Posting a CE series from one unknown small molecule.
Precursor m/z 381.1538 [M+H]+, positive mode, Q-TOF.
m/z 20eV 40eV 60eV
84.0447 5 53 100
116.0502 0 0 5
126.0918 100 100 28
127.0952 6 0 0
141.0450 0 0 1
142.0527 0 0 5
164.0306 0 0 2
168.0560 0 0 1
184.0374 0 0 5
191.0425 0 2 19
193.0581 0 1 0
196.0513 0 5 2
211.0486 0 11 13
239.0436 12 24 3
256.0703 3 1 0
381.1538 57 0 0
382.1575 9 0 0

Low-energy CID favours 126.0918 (C7H12NO+), whereas high-energy CID favours 84.0447 (C4H6NO+).
FRAGMENTS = 239.0436 C11H6F3N2O+, 211.0486 C10H6F3N2+, 126.0918 C7H12NO+, 84.0447 C4H6NO+
FORMULA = C18H19F3N4O2
SMILES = CC(C)N1CC(NC(=O)c2cccc(-n3nccc3C(F)(F)F)c2)CC1=O
